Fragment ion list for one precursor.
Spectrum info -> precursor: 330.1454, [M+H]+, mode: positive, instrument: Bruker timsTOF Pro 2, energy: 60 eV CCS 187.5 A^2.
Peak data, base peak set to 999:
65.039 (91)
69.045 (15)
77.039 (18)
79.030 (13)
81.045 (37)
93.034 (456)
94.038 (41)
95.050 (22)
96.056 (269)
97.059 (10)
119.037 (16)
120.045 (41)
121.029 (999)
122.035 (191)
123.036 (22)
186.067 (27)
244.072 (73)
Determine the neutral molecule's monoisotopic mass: 329.1376. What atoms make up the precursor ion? C17H20N3O4+. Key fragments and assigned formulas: 244.072 C12H10N3O3+, 121.029 C7H5O2+, 120.045 C7H6NO+, 96.056 C4H6N3+, 93.034 C6H5O+, 81.045 C4H5N2+, 65.039 C5H5+. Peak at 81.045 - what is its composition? C4H5N2+. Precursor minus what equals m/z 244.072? C5H10O. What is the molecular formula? C17H19N3O4. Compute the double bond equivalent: 10. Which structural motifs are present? carboxylic acid, amide, benzene ring, pyrazole. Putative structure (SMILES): c1cc(C(=O)Nc2ccn(CC(=O)O)n2)ccc1OC1CCCC1.
